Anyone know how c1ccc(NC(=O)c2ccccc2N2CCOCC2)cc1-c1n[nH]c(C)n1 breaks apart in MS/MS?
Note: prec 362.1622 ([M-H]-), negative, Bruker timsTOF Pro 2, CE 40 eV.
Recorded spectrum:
**above 30% of base peak** 199.0632 [C10H7N4O-]
**5-30%** 293.1028,173.0826 [C9H9N4-]
**below 5%** 200.1053,199.0975,156.0563 [C9H6N3-]
Ion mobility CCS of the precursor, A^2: 197.4
